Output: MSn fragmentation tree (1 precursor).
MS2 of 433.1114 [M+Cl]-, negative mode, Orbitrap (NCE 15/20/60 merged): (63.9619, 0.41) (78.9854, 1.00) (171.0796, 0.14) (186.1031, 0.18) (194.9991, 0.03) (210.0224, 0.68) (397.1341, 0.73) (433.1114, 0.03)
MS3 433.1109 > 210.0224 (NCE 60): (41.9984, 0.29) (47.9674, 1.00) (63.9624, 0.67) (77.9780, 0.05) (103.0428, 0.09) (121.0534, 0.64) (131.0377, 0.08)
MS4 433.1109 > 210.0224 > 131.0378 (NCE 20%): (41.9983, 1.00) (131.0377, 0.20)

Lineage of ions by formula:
C20H22ClN4O3S- -(C11H14ClN3)-> C9H8NO3S- -(CH3O2S)-> C8H5NO-
Formula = C20H22N4O3S
Smiles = Cc1nn(C)c(NC(=O)Nc2ccc(CS(C)(=O)=O)cc2)c1-c1ccccc1
Name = 3-(1,3-dimethyl-4-phenyl-1H-pyrazol-5-yl)-1-[4-(methanesulfonylmethyl)phenyl]urea
